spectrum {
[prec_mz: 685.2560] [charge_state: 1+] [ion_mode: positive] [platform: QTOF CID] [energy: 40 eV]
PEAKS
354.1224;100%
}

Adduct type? [2M+Na]+
Which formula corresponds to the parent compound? C17H18FN3O3
What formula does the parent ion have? C34H36F2N6NaO6+
